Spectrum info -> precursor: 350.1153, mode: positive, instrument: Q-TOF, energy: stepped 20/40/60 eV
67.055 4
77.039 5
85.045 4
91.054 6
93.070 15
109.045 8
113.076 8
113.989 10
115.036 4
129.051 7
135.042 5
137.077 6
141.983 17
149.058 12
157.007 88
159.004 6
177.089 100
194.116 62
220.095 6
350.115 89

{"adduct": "[M+H]+", "formula": "C14H18F3N3O2S", "fragments": "194.116 C9H15F3N+; 177.089 C9H12F3+; 157.007 C5H5N2O2S+; 149.058 C7H8F3+; 141.983 C4H2N2O2S+; 129.051 C7H7F2+; 113.989 C3H2N2OS+; 93.070 C7H9+", "rdbe": "6", "smiles": "COc1cnc(NC(=O)N2C3CCC2CC(CC(F)(F)F)C3)s1"}
